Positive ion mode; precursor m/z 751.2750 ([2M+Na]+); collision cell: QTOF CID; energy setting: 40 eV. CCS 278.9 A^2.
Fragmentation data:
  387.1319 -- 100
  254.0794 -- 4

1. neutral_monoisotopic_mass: 364.1423
2. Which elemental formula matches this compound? C21H20N2O4
3. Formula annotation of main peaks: 387.1319 C21H20N2NaO4+; 254.0794 C13H13NNaO3+
4. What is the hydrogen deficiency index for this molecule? 13
5. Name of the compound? (2S)-2-[2-(2-acetyl-1,2-dihydroisoquinolin-1-yl)acetamido]-2-phenylacetic acid
6. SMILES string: CC(=O)N1C=Cc2ccccc2C1CC(=O)NC(C(=O)O)c1ccccc1
